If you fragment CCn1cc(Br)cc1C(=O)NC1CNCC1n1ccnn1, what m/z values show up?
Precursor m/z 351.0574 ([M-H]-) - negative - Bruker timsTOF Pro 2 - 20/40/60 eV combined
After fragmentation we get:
idx;m/e;Relative intensity;annotation
1;351.0574;100;C13H16BrN6O-
2;323.0531;15;C13H16BrN4O-
3;295.0195;13;C11H12BrN4O-
4;197.9545;2;C7H5BrNO-
5;178.0721;3;C7H8N5O-
6;150.0670;20;C7H8N3O-
7;143.9460;90;C4H3BrN-
8;124.0882;17;C6H10N3-
9;81.0477;4;C4H5N2-
10;78.9198;38;Br-
Collision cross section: 173.1
